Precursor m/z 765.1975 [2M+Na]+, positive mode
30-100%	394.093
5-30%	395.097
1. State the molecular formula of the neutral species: C19H18ClN3O3
2. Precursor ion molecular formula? C38H36Cl2N6NaO6+
3. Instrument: Bruker timsTOF Pro 2
4. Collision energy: 40 eV
5. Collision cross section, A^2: 255.9
